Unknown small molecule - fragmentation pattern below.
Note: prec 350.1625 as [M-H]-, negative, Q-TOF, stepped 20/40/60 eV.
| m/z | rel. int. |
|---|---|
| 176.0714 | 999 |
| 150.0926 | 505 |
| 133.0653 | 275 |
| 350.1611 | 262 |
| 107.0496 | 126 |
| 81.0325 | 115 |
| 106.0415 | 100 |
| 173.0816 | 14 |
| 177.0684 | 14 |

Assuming [M-H]-, what neutral mass results? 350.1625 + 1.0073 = 351.1698 Da.
Even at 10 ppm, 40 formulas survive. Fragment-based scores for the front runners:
C19H21N5O2 +0.7 ppm, 100%
C14H24F3N5S -1.9 ppm, 100%
C16H22FN5O3 -2.5 ppm, 100%
C17H26N3O3P -4.0 ppm, 100%
Parsimony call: C19H21N5O2 (+0.7 ppm, RDBE 12) beats C14H24F3N5S, which covers the fragments equally but needs more heteroatom kinds.
The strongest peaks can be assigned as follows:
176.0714 C10H10NO2-, loss of C9H10N4
150.0926 C9H12NO-, loss of C10H8N4O
133.0653 C9H9O-, loss of C10H11N5O
107.0496 C7H7O-, loss of C12H13N5O
106.0415 C5H4N3-, loss of C14H16N2O2
Substructures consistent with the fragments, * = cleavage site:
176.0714 *C(=O)NC(C)Cc1cccc(O)c1
150.0926 *NC(C)Cc1cccc(O)c1
133.0653 *C(C)Cc1cccc(O)c1
107.0496 *Cc1cccc(O)c1
Taken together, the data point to CC(Cc1cccc(O)c1)NC(=O)Nc1ccn(Cc2ccccn2)n1 (C19H21N5O2).
